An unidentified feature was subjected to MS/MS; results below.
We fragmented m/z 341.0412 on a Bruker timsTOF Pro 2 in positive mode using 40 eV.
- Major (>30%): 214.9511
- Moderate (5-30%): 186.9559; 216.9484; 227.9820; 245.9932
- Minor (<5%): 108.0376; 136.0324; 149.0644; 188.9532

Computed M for [M+H]+: 341.0412 - 1.0073 = 340.0339
The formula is C13H14BrFN4O (+1.2 ppm, RDBE 8).
Here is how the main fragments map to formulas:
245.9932 C9H10BrFNO+, loss of C4H5N3
227.9820 C9H8BrFN+, loss of C4H7N3O
214.9511 C8H5BrFO+, loss of C5H10N4
186.9559 C7H5BrF+, loss of C6H10N4O
108.0376 C7H5F+, loss of C6H10BrN4O
The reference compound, Cc1c(Br)ccc(F)c1C(=O)N(C)Cc1cn(C)nn1, has the formula C13H14BrFN4O.
